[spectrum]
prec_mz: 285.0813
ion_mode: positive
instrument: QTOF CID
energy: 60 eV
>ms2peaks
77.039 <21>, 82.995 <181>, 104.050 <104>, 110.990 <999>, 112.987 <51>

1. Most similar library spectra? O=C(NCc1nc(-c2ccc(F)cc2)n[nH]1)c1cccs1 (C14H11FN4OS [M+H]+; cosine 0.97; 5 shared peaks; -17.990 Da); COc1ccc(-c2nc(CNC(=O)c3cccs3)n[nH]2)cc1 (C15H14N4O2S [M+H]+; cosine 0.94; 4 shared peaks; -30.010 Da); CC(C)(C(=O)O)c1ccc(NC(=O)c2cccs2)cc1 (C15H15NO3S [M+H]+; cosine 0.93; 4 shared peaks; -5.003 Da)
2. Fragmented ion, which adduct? [M+H]+
3. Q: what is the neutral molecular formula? C14H12N4OS
4. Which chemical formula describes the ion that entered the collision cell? C14H13N4OS+
5. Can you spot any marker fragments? 77.039 = phenyl
6. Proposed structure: c1(-c2n[nH]c(CNC(=O)c3cccs3)n2)ccccc1
7. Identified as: N-[(3-phenyl-1H-1,2,4-triazol-5-yl)methyl]thiophene-2-carboxamide
